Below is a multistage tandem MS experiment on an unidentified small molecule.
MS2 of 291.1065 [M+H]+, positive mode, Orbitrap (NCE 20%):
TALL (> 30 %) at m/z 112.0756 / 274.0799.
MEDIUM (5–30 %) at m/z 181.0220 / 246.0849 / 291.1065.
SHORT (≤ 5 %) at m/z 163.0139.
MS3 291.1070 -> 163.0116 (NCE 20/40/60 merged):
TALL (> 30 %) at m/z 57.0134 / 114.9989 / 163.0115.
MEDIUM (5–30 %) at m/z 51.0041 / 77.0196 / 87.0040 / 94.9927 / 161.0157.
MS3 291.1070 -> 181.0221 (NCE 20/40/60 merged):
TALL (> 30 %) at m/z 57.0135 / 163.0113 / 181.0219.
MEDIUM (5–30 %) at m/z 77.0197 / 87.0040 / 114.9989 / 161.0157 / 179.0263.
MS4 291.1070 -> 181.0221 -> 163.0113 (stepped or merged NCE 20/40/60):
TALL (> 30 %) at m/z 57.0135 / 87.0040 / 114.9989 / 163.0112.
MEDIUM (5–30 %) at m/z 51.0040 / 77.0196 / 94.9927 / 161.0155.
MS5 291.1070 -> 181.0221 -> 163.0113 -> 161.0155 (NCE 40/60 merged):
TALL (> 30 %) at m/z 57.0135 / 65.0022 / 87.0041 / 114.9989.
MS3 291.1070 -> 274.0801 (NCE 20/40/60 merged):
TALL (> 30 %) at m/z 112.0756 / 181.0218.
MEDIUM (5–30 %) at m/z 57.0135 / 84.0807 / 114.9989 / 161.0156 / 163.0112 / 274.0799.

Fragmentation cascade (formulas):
C11H14F3N4O2+ -(C6H12N2O)-> C5H2F3N2O+
C11H14F3N4O2+ -(H3N)-> C11H11F3N3O2+
1. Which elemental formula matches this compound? C11H13F3N4O2
2. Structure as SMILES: NC(=O)C1CCCN(C(=O)c2cc(C(F)(F)F)[nH]n2)C1
